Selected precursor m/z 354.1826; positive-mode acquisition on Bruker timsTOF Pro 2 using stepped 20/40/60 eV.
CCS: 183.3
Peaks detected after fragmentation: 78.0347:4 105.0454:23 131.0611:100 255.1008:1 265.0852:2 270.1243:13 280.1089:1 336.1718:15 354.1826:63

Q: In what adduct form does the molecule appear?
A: [M+H]+
Q: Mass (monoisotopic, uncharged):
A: 353.1739
Q: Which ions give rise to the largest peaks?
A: 336.1718 C20H22N3O2+; 270.1243 C15H16N3O2+; 131.0611 C8H7N2+
Q: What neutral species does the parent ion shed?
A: H2O (water) to 336.1718
Q: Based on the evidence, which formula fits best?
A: C20H23N3O3
Q: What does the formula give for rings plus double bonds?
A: 11
Q: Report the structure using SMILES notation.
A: CCC(C)C(=O)Nc1ccc(OC)c(OCc2cn3ccccc3n2)c1
